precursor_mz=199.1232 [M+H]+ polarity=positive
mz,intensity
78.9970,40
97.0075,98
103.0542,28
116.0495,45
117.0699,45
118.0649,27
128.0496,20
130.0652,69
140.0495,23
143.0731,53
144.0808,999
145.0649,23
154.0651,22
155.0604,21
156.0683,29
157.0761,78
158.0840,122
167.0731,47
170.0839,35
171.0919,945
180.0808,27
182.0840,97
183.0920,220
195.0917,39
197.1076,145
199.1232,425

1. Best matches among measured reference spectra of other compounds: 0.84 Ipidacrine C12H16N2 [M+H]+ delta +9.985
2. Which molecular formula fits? C13H14N2
3. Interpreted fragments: 183.0920 C12H11N2+; 171.0919 C11H11N2+; 158.0840 C10H10N2+
4. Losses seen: C2H4 (ethylene) to 171.0919
5. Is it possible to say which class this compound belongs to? Organoheterocyclic compounds > Quinolines and derivatives > Benzoquinolines
6. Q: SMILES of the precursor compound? Nc1c2c(nc3ccccc13)CCCC2
7. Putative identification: Tacrine
8. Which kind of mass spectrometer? Orbitrap ID-X
9. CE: NCE 75%
